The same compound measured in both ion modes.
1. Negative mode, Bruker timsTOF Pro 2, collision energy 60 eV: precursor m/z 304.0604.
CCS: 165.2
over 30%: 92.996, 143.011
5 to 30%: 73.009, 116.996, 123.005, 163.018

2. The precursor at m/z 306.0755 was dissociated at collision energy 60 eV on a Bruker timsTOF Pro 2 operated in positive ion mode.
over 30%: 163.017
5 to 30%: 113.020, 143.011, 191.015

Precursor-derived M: 305.0677 from 304.0604 as [M-H]-, 305.0682 from 306.0755 as [M+H]+.
FORMULA: C13H11F4NO3
FRAGMENTS: from the [M-H]- precursor, 163.018 C7H3F4-, 143.011 C7H2F3-, 123.005 C7HF2-
NAME: 1-[3-fluoro-5-(trifluoromethyl)benzoyl]pyrrolidine-3-carboxylic acid
SMILES: O=C(O)C1CCN(C(=O)c2cc(F)cc(C(F)(F)F)c2)C1
